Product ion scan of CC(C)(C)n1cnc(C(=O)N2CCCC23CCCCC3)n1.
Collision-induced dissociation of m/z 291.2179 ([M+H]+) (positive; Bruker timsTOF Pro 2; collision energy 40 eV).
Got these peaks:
Mz: [67.0547, 70.0406, 79.0547, 81.0704, 95.0860, 96.0197, 113.0462, 123.1173, 125.0462, 137.0827, 153.0776, 166.1231, 217.1459, 235.1557]
rel: [9, 8, 13, 100, 6, 81, 76, 20, 45, 6, 2, 3, 4, 21]
annotation: ["C5H7+", "C2H4N3+", "C6H7+", "C6H9+", "C7H11+", "C3H2N3O+", null, "C9H15+", "C4H5N4O+", "C6H9N4+", "C6H9N4O+", "C10H16NO+", "C12H17N4+", "C12H19N4O+"]
CCS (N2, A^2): 173.8
